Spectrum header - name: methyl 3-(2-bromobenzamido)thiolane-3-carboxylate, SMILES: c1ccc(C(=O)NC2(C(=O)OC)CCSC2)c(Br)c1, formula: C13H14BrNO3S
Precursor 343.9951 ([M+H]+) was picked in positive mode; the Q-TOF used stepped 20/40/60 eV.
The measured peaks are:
[75.023]=3,[76.031]=5,[154.950]=45
[182.945]=100,[283.974]=13,[311.969]=3
[343.995]=2
Collision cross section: 160.7
